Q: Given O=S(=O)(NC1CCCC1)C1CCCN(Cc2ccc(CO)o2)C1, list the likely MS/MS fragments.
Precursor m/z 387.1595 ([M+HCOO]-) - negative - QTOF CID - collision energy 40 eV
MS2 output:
strong (>30%): 148.042 341.155
medium (5-30%): 147.034 147.037 147.041 231.121 311.148
weak (<5%): 81.034 231.116 311.141 323.149 342.151
CCS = 185.5
